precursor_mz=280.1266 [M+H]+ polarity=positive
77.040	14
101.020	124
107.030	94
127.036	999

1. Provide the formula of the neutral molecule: C14H15F2N3O
2. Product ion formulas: 127.036 C7H5F2+
3. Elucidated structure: Cc1nnc(CN(Cc2ccc(F)cc2F)C2CC2)o1
4. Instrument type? Bruker timsTOF Pro 2
5. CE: 60 eV
